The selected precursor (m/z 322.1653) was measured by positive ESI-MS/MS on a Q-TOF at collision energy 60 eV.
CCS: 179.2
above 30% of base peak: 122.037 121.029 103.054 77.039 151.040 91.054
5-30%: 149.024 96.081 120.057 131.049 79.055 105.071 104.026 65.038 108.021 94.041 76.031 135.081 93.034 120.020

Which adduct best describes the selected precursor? [M+H]+. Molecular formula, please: C17H23NO5. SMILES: C=CCOc1ccc(C(=O)N2CCCC(O)(CO)C2)cc1OC.
